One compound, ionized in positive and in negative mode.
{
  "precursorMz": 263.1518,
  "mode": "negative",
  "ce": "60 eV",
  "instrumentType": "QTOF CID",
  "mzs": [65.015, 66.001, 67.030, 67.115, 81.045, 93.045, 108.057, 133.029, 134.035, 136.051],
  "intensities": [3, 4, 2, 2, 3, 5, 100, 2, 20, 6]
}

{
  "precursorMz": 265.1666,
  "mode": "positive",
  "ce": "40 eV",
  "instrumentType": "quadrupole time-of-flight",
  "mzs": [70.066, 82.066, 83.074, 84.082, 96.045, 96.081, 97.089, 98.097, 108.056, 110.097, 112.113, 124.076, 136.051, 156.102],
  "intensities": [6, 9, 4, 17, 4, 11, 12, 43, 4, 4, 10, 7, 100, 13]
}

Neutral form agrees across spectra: 264.1591 from 263.1518 as [M-H]-; 264.1593 from 265.1666 as [M+H]+.
{"formula": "C13H20N4O2", "fragments": "from the [M+H]+ precursor, 156.102 C8H14NO2+; 136.051 C6H6N3O+; 98.097 C6H12N+; 97.089 C6H11N+; 84.082 C5H10N+", "smiles": "COC1(C)CCCN(C(=O)Nc2ccnnc2C)C1", "name": "3-methoxy-3-methyl-N-(3-methylpyridazin-4-yl)piperidine-1-carboxamide"}
